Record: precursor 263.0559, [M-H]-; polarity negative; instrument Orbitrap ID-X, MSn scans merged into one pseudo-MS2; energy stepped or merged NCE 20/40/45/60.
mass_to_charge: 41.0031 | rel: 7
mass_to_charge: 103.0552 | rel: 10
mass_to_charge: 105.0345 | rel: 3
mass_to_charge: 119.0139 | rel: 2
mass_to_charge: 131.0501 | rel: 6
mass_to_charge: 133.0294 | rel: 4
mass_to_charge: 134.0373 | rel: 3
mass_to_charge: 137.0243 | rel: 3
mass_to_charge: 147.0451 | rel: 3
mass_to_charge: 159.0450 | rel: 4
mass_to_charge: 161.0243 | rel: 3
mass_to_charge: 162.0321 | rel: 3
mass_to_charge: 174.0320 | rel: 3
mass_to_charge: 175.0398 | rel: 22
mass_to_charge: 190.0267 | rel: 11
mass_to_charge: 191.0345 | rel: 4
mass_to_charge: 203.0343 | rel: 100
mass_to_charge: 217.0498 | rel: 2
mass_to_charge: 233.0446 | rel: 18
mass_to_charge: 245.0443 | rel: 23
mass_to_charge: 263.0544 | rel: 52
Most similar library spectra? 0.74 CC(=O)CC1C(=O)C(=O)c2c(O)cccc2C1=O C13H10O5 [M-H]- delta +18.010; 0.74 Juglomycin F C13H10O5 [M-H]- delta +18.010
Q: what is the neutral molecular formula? C13H12O6
What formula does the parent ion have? C13H11O6-
Which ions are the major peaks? 245.0443 C13H9O5-, 203.0343 C11H7O4-, 175.0398 C10H7O3-
Identify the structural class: 1-benzopyrans
NPClassifier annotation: Polyketides; Chromanes
Contained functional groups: phenol; alcohol; benzene ring
Give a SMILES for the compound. CC1(O)Cc2oc3cc(O)c(O)cc3c(=O)c2CO1
Library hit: Penialidin F
Where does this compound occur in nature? Penicillium simplicissimum, Penicillium janthinellum, among others
